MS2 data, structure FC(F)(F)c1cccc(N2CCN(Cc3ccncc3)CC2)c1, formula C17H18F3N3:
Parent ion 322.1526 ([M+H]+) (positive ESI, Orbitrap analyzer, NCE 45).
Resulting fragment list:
m/z 70.0651 = 5 [C4H8N+]; 80.0494 = 7 [C5H6N+]; 92.0495 = 3 [C6H6N+]; 135.0918 = 6 [C8H11N2+]; 188.0682 = 100 [C9H9F3N+]; 200.0683 = 5 [C10H9F3N+]; 230.1029 = 8 [C11H13F3N2+]; 322.1529 = 5 [C17H19F3N3+]
